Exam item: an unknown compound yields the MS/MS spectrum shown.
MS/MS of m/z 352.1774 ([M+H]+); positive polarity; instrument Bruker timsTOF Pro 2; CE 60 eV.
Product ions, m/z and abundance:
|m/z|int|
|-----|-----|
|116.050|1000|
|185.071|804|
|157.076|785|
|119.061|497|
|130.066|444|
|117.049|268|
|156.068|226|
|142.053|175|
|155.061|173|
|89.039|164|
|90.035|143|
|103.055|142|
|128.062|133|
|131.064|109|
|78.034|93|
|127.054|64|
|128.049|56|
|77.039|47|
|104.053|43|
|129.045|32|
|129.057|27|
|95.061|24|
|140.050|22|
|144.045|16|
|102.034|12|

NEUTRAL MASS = 351.1695
FORMULA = C19H21N5O2
RDBE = 12
SMILES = COC1CC(c2ncc[nH]2)N(C(=O)c2ccc(-n3ccc(C)n3)cc2)C1
